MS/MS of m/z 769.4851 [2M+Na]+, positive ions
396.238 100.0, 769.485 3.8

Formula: C20H31N5O2
Precursor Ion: C40H62N10NaO4+
Instrument: Bruker timsTOF Pro 2
Collision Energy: 20 eV
Ccs: 276.9
